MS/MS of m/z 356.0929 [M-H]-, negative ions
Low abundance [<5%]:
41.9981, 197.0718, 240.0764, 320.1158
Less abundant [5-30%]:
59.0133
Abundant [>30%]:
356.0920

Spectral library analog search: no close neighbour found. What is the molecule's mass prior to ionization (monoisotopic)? 357.1011. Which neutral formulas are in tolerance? C14H16F5NO4 (+0.6 ppm), C16H21Cl2N3O2 (-2.5 ppm), C10H19N3O11 (-5.0 ppm); 52 CHNOPSFCl formulas within 5 ppm. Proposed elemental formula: C16H21Cl2N3O2. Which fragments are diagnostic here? 59.0133 = acetate or sugar cross-ring ion. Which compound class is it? Benzimidazoles. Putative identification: Bendamustine. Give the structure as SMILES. Cn1c(CCCC(=O)O)nc2cc(N(CCCl)CCCl)ccc21. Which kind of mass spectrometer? Orbitrap ID-X. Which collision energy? stepped or merged NCE 20/45/60.
